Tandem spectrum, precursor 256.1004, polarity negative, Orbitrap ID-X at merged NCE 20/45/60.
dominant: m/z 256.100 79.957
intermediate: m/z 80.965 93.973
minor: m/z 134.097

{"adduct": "[M-H]-", "formula": "C12H19NO3S", "groups": "aniline nitrogen, sulfonic acid, benzene ring", "smiles": "CCN(CCCS(=O)(=O)O)c1cccc(C)c1"}
